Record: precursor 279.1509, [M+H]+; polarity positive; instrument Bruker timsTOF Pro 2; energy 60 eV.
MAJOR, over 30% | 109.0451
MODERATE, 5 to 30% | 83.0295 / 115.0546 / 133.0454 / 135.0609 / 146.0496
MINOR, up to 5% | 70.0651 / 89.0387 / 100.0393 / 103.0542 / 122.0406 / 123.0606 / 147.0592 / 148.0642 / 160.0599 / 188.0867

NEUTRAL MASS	278.1431
FORMULA	C15H19FN2O2
FRAGMENTS	135.0609 C9H8F+, 115.0546 C9H7+, 109.0451 C7H6F+
SMILES	CNC(=O)CC(=O)N1CCCC1Cc1ccc(F)cc1
